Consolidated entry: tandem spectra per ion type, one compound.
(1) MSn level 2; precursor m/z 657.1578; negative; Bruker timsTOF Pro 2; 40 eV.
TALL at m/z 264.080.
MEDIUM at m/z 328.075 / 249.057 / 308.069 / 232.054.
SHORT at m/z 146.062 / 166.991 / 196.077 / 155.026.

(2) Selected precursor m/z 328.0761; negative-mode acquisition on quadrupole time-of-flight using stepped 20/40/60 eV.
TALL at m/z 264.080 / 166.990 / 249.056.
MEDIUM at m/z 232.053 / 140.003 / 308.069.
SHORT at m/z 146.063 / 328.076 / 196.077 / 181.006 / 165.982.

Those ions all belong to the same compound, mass 329.0825 from 657.1578 as [2M-H]-, 329.0834 from 328.0761 as [M-H]-.
formula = C15H17ClFNO4
fragments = from the [2M-H]- precursor, 308.069 C15H15ClNO4-; 264.080 C14H15ClNO2-; 249.057 C13H10FO4-; 166.991 C8H4ClO2-; 146.062 C6H9FNO2-
smiles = COc1ccc(Cl)cc1CC(=O)N1CCC(CF)(C(=O)O)C1
